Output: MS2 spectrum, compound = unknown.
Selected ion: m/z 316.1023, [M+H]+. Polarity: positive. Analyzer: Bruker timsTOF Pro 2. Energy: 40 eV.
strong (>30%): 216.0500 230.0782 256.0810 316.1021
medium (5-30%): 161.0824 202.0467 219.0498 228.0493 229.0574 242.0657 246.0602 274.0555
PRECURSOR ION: C12H13F3N5O2+
FORMULA: C12H12F3N5O2
SMILES: COC(=O)C1CCCN1c1cc(C(F)(F)F)nc2ncnn12
